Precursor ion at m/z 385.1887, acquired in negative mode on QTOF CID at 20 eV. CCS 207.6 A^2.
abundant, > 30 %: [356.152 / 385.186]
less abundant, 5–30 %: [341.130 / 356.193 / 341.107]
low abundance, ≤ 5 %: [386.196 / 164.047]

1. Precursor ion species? [M-H]-
2. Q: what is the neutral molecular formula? C20H26N4O4
3. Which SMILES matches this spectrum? CCOc1ccc(NC(=O)C2CCC(=O)N(C)C2c2cnn(C)c2)cc1OC
